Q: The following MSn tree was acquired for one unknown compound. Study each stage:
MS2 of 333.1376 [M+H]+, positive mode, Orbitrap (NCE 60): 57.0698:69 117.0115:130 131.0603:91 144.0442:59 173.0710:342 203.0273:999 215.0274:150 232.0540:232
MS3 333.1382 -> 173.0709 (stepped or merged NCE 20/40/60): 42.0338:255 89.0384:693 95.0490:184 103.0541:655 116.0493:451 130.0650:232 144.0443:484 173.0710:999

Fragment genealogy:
C16H21N4O2S+ -(C6H12N2OS)-> C10H9N2O+
FORMULA: C16H20N4O2S
SMILES: CC(C)(C)NC(=O)CSc1nc(=O)c(-c2ccccc2)c(N)[nH]1
